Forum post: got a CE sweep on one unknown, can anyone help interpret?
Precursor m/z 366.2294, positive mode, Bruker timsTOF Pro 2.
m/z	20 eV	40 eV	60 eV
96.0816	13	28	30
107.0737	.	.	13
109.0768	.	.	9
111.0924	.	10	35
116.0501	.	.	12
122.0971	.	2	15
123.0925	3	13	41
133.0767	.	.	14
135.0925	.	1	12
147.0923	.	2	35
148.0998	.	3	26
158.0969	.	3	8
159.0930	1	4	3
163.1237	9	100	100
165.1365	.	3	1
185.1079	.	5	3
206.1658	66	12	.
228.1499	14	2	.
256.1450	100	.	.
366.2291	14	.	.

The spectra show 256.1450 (C15H18N3O+) as the strongest signal at low energy, with 163.1237 (C10H15N2+) taking its place at high energy.
adduct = [M+H]+
fragments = 256.1450 C15H18N3O+; 228.1499 C14H18N3+; 206.1658 C12H20N3+; 163.1237 C10H15N2+; 148.0998 C9H12N2+; 147.0923 C9H11N2+; 135.0925 C8H11N2+; 133.0767 C8H9N2+
formula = C21H27N5O
smiles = Cc1ccccc1-c1noc(C(C)N2CCCC2c2c(C)nn(C)c2C)n1
